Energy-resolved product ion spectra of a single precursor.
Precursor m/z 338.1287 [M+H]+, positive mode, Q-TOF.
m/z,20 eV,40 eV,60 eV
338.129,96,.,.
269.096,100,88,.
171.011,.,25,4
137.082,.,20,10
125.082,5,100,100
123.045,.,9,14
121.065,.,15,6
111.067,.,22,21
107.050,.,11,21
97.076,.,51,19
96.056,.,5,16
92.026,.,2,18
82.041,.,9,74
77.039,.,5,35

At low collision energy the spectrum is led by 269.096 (C12H17N2O3S+); at high energy, 125.082 (C5H9N4+) takes over.
- Which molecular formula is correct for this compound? C14H19N5O3S
- Molecular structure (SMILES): COc1ccc(S(=O)(=O)N2CCN(Cc3nc[nH]n3)CC2)cc1
